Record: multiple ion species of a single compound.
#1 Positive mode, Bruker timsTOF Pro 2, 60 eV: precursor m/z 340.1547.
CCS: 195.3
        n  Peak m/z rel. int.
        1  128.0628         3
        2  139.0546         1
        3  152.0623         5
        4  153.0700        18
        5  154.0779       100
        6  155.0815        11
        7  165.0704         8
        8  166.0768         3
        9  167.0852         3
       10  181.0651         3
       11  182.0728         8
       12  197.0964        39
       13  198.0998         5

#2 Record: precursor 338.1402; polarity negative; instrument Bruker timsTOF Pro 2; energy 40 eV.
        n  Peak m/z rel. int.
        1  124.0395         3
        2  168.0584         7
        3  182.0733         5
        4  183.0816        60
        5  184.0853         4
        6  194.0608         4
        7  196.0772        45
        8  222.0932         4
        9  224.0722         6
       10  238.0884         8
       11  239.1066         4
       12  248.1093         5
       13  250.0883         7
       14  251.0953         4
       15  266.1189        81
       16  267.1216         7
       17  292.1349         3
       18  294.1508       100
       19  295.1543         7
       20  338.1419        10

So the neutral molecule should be 339.1474 from 340.1547 as [M+H]+; 339.1475 from 338.1402 as [M-H]-.
FORMULA	C20H21NO4
FRAGMENTS	from the [M+H]+ precursor, 197.0964 C14H13O+, 182.0728 C13H10O+, 165.0704 C13H9+, 154.0779 C12H10+, 153.0700 C12H9+
SMILES	COc1cccc(-c2ccc(CNC(=O)C3CC(C(=O)O)C3)cc2)c1
